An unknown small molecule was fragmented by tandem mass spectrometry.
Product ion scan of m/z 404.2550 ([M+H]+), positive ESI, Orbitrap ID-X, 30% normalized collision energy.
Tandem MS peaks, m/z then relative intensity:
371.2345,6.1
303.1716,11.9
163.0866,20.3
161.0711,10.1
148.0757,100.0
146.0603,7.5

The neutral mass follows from [M+H]+ as 404.2550 - 1.0073 = 403.2477 Da.
Got 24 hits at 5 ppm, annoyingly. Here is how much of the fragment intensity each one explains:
C15H33N9O2S -0.2 ppm, 89%
C22H33N3O4 +1.5 ppm, 100%
C20H30FN7O -4.6 ppm, 92%
Most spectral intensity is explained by C22H33N3O4; it sits at +1.5 ppm with RDBE 8.
The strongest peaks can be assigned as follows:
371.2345 C22H31N2O3+, loss of H3NO
303.1716 C17H23N2O3+, loss of C5H11NO
163.0866 C9H11N2O+, loss of C13H23NO3
161.0711 C9H9N2O+, loss of C13H25NO3
148.0757 C9H10NO+, loss of C13H24N2O3
146.0603 C9H8NO+, loss of C13H26N2O3
Proposed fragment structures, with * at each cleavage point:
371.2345 *C(=O)CCc1ccc(CNC(C(=O)OC2CCCC2)C2CCCCC2)cn1
303.1716 *OC(=O)C(NCc1ccc(CCC(*)=O)nc1)C1CCCCC1
148.0757 *Cc1ccc(CCC(*)=O)nc1
146.0603 *Cc1ccc(CCC(*)=O)nc1
Taken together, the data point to HDAC-IN-3 (C22H33N3O4; O=C(CCc1ccc(CNC(C(=O)OC2CCCC2)C2CCCCC2)cn1)NO).
